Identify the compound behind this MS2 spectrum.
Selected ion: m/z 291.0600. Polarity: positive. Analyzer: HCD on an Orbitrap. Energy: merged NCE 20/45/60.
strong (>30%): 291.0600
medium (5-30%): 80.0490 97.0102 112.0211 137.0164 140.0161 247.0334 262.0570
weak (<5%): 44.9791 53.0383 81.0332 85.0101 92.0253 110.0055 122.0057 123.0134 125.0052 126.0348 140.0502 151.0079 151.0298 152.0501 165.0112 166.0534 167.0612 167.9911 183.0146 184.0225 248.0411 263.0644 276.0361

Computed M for [M+H]+: 291.0600 - 1.0073 = 290.0527
Formula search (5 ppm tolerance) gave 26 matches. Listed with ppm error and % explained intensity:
C6H13ClF2N6OS -0.3 ppm, 88%
C14H11FN2O2S +0.7 ppm, 100%
C11H12F2N2O3S -3.3 ppm, 95%
C17H10N2OS +4.6 ppm, 83%
Only C14H11FN2O2S explains m/z 263.0644, assigning it to C13H12FN2OS+; C11H12F2N2O3S does not.
Top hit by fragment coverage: C14H11FN2O2S [+0.7 ppm, RDBE 10]
Assign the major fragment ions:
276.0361 C13H9FN2O2S+, loss of a methyl radical (CH3)
263.0644 C13H12FN2OS+, loss of carbon monoxide (CO)
262.0570 C13H11FN2OS+, loss of CHO
247.0334 C12H8FN2OS+, loss of C2H4O
140.0502 C7H7FNO+, loss of C7H5NOS
137.0164 C6H5N2S+, loss of C8H7FO2
92.0253 C6H4O+, loss of C8H8FN2OS
Annotation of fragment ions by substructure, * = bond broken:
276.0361 *Oc1ccc(Nc2nc(-c3ccoc3)cs2)cc1F
140.0502 *Nc1ccc(OC)c(F)c1
Identified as COc1ccc(Nc2nc(-c3ccoc3)cs2)cc1F (molecular formula C14H11FN2O2S).
